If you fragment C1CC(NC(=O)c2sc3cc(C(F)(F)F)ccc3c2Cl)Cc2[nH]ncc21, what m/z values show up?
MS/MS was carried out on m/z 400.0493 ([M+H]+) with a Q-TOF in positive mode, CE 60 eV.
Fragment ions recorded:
strong (>30%): 121.0764
medium (5-30%): 262.9551 234.9594 94.0657 77.0393
weak (<5%): 190.9875 106.0530 104.0501 93.0581 81.0579 81.0455 80.0502
